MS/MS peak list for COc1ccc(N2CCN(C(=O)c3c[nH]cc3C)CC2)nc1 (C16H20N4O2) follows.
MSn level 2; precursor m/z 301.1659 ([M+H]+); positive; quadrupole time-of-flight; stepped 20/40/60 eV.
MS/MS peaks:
80.050	8.7
108.045	90.0
125.071	2.4
136.064	19.6
151.087	49.4
194.129	100.0
301.165	4.6
